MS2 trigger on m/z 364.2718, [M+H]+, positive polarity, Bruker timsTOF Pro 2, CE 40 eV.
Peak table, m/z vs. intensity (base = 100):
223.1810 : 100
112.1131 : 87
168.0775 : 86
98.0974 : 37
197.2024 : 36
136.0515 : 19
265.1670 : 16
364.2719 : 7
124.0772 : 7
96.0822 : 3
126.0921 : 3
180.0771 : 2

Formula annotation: C19H33N5O2. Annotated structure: COCCn1cc(NC(=O)N2CCCC(CN3CCC(C)CC3)C2)cn1.
